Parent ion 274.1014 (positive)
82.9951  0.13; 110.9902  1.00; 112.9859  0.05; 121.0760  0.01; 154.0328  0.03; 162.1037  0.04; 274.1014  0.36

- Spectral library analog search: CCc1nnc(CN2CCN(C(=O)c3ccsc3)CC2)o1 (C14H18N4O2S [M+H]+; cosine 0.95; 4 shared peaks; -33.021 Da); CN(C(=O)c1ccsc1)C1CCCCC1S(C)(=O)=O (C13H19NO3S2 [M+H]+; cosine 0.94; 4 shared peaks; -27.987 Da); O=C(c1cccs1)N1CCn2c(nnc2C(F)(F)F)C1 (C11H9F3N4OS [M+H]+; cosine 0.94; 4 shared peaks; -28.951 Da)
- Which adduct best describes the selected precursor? [M+H]+
- Which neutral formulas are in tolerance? C14H15N3OS (+2.0 ppm), C11H16FN3O2S (-2.2 ppm), C11H13F6N (-4.0 ppm), C19H12FN (-4.6 ppm), C7H12FN9S (+7.6 ppm); 27 CHNOPSFCl formulas within 10 ppm
- Determine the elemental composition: C14H15N3OS
- Major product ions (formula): 162.1037 C9H12N3+, 154.0328 C7H8NOS+, 110.9902 C5H3OS+, 82.9951 C4H3S+
- Annotation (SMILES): O=C(c1ccsc1)N1CCN(c2ccccn2)CC1
- What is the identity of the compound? 1-(pyridin-2-yl)-4-(thiophene-3-carbonyl)piperazine
- MS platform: Bruker timsTOF Pro 2
- CE: stepped 20/40/60 eV
- CCS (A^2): 157.6
